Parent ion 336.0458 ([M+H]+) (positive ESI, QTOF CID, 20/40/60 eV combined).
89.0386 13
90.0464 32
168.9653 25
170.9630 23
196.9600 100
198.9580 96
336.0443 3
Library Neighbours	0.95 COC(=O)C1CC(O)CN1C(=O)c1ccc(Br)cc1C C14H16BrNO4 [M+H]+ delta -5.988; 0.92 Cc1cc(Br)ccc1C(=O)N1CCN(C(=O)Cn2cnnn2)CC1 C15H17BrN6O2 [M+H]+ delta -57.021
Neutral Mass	335.0382
Formula	C13H14BrN5O
Smiles	Cc1ccc(C(=O)NCc2nnnn2C2CC2)c(Br)c1
